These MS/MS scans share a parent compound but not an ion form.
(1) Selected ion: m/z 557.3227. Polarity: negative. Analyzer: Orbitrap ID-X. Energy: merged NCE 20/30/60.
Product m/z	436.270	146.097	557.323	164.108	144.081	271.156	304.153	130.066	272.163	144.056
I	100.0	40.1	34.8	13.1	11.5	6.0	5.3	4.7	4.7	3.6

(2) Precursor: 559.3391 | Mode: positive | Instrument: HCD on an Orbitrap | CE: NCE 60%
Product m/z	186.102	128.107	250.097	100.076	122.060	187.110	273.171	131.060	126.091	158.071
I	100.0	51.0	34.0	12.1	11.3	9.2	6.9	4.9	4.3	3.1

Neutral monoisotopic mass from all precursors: 558.3300 from 557.3227 as [M-H]-, 558.3318 from 559.3391 as [M+H]+.
Formula: C32H42N6O3
Fragments: from the [M+H]+ precursor, 273.171 C15H21N4O+, 250.097 C15H12N3O+, 128.107 C7H14NO+, 122.060 C7H8NO+, 100.076 C5H10NO+
Smiles: Cc1ccc(CCCO)c(NCc2ccc3nc(NCCCN4CCOCC4)n(Cc4nc(C)ccc4O)c3c2)c1
